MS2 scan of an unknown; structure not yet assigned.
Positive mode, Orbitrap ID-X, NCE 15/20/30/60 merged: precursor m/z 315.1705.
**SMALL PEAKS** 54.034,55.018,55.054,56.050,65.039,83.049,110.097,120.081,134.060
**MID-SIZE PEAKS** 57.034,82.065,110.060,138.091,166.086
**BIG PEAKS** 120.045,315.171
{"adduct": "[M+H]+", "neutral_mass": "314.1630", "precursor_ion": "C18H23N2O3+", "formula": "C18H22N2O3", "smiles": "CCc1noc(CC)c1CC(=O)N1c2ccccc2OCC1C"}
